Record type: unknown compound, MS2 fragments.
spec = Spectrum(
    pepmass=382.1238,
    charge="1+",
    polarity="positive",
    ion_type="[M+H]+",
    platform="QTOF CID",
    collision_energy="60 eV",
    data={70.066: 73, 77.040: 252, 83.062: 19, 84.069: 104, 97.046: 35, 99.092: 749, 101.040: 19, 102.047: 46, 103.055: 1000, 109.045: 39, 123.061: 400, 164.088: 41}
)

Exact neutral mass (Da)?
381.1159
Anyone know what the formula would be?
C17H20FN3O4S
Note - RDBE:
9
In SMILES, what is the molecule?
C1CN(CCc2ccccc2F)CCN1S(=O)(=O)c1ccc(C(N)=O)o1
